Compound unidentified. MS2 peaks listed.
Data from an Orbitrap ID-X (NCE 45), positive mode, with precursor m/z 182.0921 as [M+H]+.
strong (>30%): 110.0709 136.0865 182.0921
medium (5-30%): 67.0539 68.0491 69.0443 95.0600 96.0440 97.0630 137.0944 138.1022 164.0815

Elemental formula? C8H11N3O2
Proposed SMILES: Cc1nc2n(n1)CC(C(=O)O)CC2
